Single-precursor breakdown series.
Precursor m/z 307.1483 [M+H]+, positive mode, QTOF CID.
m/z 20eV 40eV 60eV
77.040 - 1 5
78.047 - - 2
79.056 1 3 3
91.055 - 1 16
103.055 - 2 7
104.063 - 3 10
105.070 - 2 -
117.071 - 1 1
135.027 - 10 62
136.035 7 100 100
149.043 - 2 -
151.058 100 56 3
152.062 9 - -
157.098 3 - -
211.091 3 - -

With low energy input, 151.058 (C9H11S+) is the prominent product ion; with high energy input, 136.035 (C8H8S+) is.
Fragment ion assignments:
151.058 C9H11S+; 136.035 C8H8S+; 135.027 C8H7S+; 91.055 C7H7+
So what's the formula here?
C16H22N2O2S
Inferred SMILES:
CSc1ccccc1C(C)NC(=O)NC1C=CC(CO)C1
